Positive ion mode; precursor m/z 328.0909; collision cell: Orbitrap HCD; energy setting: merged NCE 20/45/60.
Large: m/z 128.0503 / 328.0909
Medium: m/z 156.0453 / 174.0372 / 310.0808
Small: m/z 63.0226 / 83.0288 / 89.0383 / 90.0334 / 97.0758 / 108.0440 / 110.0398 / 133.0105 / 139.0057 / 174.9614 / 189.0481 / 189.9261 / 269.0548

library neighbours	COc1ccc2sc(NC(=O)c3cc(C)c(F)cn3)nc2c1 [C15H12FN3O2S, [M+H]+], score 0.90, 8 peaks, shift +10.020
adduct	[M+H]+
formula	C17H14FN3OS
fragments	310.0808 C17H13FN3S+; 174.0372 C10H8NS+; 110.0398 C6H5FN+
name	5-Fluoro-4-methyl-N-[3-(2-methyl-1,3-thiazol-4-yl)phenyl]pyridine-2-carboxamide
smiles	Cc1nc(-c2cccc(NC(=O)c3cc(C)c(F)cn3)c2)cs1
